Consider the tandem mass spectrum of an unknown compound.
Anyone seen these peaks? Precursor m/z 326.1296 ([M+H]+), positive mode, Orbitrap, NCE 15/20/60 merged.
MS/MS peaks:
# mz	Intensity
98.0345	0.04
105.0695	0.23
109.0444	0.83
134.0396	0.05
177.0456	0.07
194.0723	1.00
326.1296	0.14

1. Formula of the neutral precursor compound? C18H16FN3O2
2. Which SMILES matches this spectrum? n1nc(NC(=O)Cc2ccc(C)cc2)oc1Cc1ccc(F)cc1
